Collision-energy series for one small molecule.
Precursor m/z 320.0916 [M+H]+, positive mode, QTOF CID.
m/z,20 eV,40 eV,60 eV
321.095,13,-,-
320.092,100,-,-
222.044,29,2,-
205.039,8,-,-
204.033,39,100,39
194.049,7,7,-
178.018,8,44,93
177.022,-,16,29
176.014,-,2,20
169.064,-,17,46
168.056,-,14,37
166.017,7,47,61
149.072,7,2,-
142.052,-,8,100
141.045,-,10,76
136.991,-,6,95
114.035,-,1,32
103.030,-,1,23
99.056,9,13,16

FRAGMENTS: 222.044 C10H9ClN3O+; 204.033 C10H7ClN3+; 178.018 C8H5ClN3+; 177.022 C9H6ClN2+; 168.056 C10H6N3+; 166.017 C7H5ClN3+; 136.991 C6H2ClN2+; 103.030 C6H3N2+
FORMULA: C14H14ClN5O2
SMILES: Cn1cc(OC2CN(c3ncc(C#N)cc3Cl)CC2O)cn1
